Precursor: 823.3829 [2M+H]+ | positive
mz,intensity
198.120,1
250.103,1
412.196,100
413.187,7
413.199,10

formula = C22H23F2N5O
groups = amide; benzene ring; imidazole; aryl fluoride
smiles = CC1CCCc2ncc(C(=O)NC3CCc4nc(-c5ccc(F)cc5F)cn4C3)n21
instrument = Bruker timsTOF Pro 2
collision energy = 20 eV
ccs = 264.4
